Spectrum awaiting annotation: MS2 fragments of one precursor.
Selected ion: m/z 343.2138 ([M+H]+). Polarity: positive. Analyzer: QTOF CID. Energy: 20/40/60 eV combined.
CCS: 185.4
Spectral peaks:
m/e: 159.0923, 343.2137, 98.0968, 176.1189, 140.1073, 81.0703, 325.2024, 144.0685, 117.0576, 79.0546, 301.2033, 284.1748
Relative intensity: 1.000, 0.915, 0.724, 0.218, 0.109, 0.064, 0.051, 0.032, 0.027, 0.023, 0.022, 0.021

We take [M+H]+, so the intact neutral weighs 343.2138 - 1.0073 = 342.2065 Da.
33 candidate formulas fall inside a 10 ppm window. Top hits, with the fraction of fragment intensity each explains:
C19H26N4O2 +2.8 ppm, 99%
C12H23FN10O +7.3 ppm, 98%
C17H25F3N4 +9.9 ppm, 92%
Formula C19H26N4O2 matches the most product ion signal (+2.8 ppm, 9 rings plus double bonds).
Diagnostic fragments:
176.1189 C10H14N3+, loss of C9H13NO2
159.0923 C10H11N2+, loss of C9H16N2O2
140.1073 C8H14NO+, loss of C11H13N3O
98.0968 C6H12N+, loss of C13H15N3O2
81.0703 C6H9+, loss of C13H18N4O2
Annotated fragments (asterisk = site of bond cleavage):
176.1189 *NCc1nc2cc(C)ccc2n1C
159.0923 *Cc1nc2cc(C)ccc2n1C
140.1073 *C1(NC(C)=O)CCCCC1
98.0968 *NC1(*)CCCCC1
Match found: C19H26N4O2 / CC(=O)NC1(C(=O)NCc2nc3cc(C)ccc3n2C)CCCCC1
